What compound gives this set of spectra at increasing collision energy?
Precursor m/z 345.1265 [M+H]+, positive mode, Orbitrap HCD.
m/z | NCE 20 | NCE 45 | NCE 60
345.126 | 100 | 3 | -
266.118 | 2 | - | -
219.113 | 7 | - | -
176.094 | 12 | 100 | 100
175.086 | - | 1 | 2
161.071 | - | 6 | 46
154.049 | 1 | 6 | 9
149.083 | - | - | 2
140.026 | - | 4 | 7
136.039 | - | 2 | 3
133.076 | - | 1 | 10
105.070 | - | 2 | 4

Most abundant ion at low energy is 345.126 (C18H21N2O3S+); at high energy it is 176.094 (C10H12N2O+).
{"fragments": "176.094 C10H12N2O+, 161.071 C9H9N2O+", "formula": "C18H20N2O3S", "smiles": "Cc1cccc(CS(=O)(=O)Nc2ccc3c(c2)CCC(=O)N3C)c1"}
